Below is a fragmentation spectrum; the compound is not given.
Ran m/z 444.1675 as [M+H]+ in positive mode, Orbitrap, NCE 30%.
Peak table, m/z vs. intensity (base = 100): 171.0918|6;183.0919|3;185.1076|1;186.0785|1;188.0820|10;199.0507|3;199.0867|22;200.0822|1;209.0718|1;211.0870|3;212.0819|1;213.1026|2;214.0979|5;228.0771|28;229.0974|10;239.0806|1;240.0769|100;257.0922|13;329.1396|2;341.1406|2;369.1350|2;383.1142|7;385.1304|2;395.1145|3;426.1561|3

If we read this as [M+H]+, the neutral should be 444.1675 - 1.0073 = 443.1602 Da.
Within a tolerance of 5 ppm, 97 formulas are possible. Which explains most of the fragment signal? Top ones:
C19H24F3N5O2S -0.1 ppm, 97%
C15H23FN9O4P +1.7 ppm, 100%
C24H21N5O4 +2.0 ppm, 99%
Result: C24H21N5O4 (+2.0 ppm, RDBE 17). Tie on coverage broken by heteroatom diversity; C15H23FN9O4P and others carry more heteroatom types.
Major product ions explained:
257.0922 C14H13N2O3+, loss of C10H9N3O
240.0769 C13H10N3O2+, loss of C11H12N2O2
228.0771 C12H10N3O2+, loss of C12H12N2O2
199.0867 C12H11N2O+, loss of C12H11N3O3
188.0820 C10H10N3O+, loss of C14H12N2O3
These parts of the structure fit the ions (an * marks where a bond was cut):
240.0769 *CC1C(=O)N(C)C(*)c2nc3ccccc3c(=O)n21
228.0771 *C1c2nc3ccccc3c(=O)n2C(*)C(=O)N1C
199.0867 *CC1(*)c2ccccc2N2C(=O)C(C)NC21
Identified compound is Cottoquinazoline F; C24H21N5O4; O=C1C(C)NC2N1c1ccccc1C21CC2C(=O)N(C)C(O1)c1nc3ccccc3c(=O)n12
Alternative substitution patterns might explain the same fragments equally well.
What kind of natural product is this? Alkaloids > Anthranilic acid alkaloids > Quinazoline alkaloids
